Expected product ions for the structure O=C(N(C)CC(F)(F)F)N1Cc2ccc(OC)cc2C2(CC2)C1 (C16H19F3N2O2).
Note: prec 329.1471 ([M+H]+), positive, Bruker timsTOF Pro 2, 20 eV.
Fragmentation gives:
- large, over 30%: 140.033	216.103	329.147
- medium, 5 to 30%: 173.097	188.108
- small, up to 5%: 147.081	158.074
